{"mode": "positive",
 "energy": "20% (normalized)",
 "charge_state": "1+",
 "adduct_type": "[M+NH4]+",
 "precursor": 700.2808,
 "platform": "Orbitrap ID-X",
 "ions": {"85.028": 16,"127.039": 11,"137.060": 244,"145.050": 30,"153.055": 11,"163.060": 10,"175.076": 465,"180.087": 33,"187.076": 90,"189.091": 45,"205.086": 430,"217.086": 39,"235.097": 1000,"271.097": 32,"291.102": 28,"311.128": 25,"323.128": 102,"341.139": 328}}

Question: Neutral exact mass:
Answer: 682.2473
Question: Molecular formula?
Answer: C32H42O16
Question: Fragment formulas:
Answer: 341.139 C20H21O5+, 235.097 C13H15O4+, 205.086 C12H13O3+, 175.076 C11H11O2+, 137.060 C8H9O2+
Question: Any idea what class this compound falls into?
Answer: Lignan glycosides
Question: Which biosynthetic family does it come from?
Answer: Shikimates and Phenylpropanoids > Lignans
Question: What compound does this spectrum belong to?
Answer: Pinoresinol diglucoside
Question: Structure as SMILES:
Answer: C1(O)C(CO)OC(Oc2ccc(C3OCC4C(c5ccc(OC6OC(CO)C(O)C(O)C6O)c(OC)c5)OCC34)cc2OC)C(O)C1O
Question: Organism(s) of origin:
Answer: Eucommia ulmoides, Sedum sarmentosum and 1 more
